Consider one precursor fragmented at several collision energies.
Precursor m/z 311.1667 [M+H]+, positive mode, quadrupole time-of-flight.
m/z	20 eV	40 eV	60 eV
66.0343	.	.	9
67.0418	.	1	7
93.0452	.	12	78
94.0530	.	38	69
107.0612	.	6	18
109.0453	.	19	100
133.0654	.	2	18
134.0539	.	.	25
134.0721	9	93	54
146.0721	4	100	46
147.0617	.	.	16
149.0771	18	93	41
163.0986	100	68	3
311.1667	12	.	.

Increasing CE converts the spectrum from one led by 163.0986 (C8H11N4+) to one led by 109.0453 (C7H6F+).
1. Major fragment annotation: 163.0986 C8H11N4+; 149.0771 C10H10F+; 147.0617 C10H8F+; 146.0721 C8H8N3+; 134.0721 C7H8N3+; 134.0539 C9H7F+; 133.0654 C7H7N3+; 109.0453 C7H6F+
2. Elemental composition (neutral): C18H19FN4
3. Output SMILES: Fc1ccc2c(c1)CCCC2NCCc1nnc2ccccn12
4. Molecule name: 6-fluoro-N-(2-{[1,2,4]triazolo[4,3-a]pyridin-3-yl}ethyl)-1,2,3,4-tetrahydronaphthalen-1-amine
